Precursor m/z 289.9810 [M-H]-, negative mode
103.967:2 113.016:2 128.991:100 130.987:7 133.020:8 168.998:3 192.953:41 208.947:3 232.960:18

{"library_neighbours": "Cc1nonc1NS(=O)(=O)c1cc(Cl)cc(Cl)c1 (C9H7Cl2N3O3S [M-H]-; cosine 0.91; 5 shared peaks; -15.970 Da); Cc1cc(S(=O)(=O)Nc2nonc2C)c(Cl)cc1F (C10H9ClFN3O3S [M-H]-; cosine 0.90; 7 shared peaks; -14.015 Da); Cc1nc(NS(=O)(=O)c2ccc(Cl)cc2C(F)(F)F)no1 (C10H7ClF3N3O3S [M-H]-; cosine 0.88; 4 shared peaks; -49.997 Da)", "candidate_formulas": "C9H7ClFN3O3S (+0.7 ppm), C10H2F5N3S (-2.3 ppm), C10H5F3NO4P (-8.8 ppm); 48 CHNOPSFCl formulas within 10 ppm", "formula": "C9H7ClFN3O3S", "fragments": "192.953 C6H3ClFO2S-, 128.991 C6H3ClF-", "smiles": "Fc1ccc(S(=O)(=O)Nc2nonc2C)c(Cl)c1", "name": "2-chloro-4-fluoro-N-(4-methyl-1,2,5-oxadiazol-3-yl)benzene-1-sulfonamide", "instrument": "Bruker timsTOF Pro 2", "collision_energy": "40 eV", "ccs": "153.1"}
